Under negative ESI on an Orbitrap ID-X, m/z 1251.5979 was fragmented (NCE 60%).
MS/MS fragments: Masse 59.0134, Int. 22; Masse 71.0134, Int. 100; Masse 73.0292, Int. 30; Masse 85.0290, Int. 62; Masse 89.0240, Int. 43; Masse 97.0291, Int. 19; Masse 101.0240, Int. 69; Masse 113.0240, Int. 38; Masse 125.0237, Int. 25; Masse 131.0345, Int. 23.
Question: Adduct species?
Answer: [M+HCOO]-
Question: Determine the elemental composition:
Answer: C58H94O26
Question: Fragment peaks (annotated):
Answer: 113.0240 C5H5O3-, 101.0240 C4H5O3-, 89.0240 C3H5O3-, 85.0290 C4H5O2-, 71.0134 C3H3O2-
Question: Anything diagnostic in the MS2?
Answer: 113.0240 = hexuronic-acid or hexose ring fragment; 59.0134 = acetate or sugar cross-ring ion
Question: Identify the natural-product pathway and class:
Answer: Terpenoids; Triterpenoids
Question: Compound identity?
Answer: Jujuboside A
Question: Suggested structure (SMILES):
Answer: CC(C)=CC1CC(C)(O)C2C3CCC4C5(C)CCC(OC6OCC(O)C(OC7OC(COC8OC(CO)C(O)C(O)C8O)C(O)C(O)C7OC7OCC(O)C(O)C7O)C6OC6OC(C)C(O)C(O)C6O)C(C)(C)C5CCC4(C)C34COC2(C4)O1
Question: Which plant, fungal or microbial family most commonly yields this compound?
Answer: Rhamnaceae
